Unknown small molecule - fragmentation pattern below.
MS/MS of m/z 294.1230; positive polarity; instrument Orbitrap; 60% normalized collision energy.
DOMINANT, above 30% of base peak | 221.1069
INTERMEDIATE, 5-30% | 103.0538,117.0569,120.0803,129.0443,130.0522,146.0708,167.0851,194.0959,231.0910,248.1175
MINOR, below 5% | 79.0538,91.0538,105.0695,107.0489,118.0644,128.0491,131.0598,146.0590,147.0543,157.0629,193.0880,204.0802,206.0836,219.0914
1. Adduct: [M+H]+
2. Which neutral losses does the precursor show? CH2O2 (formic acid (or H2O + CO)) to 248.1175
3. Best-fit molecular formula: C17H15N3O2
4. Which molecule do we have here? 3-phenyl-2-[(quinazolin-4-yl)amino]propanoicacid
5. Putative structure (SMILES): O=C(O)C(Cc1ccccc1)Nc1ncnc2ccccc12
